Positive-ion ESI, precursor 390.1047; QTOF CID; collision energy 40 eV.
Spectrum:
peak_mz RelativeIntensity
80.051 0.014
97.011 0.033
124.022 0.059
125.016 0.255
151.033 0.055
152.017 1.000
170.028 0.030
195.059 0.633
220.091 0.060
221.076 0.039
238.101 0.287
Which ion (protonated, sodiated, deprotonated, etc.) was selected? [M+H]+. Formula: C19H20ClN3O2S. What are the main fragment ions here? 238.101 C11H16N3OS+, 220.091 C11H14N3S+, 195.059 C9H11N2OS+, 152.017 C7H6NOS+, 151.033 C7H7N2S+, 125.016 C7H6Cl+, 124.022 C6H6NS+. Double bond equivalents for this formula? 11. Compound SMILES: O=C(Cc1ccccc1Cl)N1CCN(C(=O)c2csc(C3CC3)n2)CC1.
